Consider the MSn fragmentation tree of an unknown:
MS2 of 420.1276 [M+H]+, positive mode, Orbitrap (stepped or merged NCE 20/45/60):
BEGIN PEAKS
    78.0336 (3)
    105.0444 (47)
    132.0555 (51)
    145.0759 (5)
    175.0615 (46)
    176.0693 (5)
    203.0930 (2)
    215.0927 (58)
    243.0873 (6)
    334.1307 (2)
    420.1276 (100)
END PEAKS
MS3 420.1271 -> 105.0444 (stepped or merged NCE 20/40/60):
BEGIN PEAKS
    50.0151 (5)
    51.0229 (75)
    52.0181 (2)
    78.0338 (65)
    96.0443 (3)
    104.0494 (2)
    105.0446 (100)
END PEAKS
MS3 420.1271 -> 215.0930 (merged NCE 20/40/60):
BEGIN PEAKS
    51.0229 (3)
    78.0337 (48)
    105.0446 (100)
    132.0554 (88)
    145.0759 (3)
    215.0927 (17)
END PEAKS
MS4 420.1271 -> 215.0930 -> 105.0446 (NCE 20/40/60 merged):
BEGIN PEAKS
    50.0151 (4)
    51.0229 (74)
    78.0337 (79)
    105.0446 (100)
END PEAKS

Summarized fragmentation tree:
C19H17F3N5O3+ -(C8H6F3NO2)-> C11H11N4O+
Question: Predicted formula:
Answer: C19H16F3N5O3
Question: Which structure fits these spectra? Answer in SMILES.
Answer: O=C(Cn1nc(-c2cccnc2)n(C2CC2)c1=O)Nc1ccc(OC(F)(F)F)cc1
